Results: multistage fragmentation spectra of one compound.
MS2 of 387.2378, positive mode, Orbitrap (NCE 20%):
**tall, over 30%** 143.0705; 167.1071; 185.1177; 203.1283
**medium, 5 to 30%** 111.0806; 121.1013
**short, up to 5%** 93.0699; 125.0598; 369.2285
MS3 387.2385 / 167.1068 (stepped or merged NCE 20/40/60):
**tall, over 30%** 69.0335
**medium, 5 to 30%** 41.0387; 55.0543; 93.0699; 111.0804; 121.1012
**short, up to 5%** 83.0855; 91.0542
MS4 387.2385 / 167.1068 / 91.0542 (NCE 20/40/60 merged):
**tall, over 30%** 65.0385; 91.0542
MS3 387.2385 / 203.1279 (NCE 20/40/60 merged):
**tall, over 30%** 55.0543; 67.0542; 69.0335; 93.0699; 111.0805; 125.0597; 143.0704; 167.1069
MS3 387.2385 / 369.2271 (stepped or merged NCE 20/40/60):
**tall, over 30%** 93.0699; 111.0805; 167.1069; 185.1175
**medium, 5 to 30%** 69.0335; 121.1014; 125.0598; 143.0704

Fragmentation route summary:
C20H35O7+, minus C10H20O5 gives C10H15O2+, minus C3H8O2 gives C7H7+
C20H35O7+, minus C10H16O3 gives C10H19O4+
C20H35O7+, minus H2O gives C20H33O6+
Adduct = [M+H]+
Formula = C20H34O7
Class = Organic acids and derivatives > Carboxylic acids and derivatives > Dicarboxylic acids and derivatives
Smiles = CC(O)CC1CCC(C(C)C(=O)OC(C)CC2CCC(C(C)C(=O)O)O2)O1
